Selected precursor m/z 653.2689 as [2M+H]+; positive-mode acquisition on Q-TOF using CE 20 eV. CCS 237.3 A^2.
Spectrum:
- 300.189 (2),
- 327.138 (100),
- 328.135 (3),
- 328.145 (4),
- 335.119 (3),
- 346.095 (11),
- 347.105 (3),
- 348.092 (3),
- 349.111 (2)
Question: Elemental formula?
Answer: C13H16F2N6O2
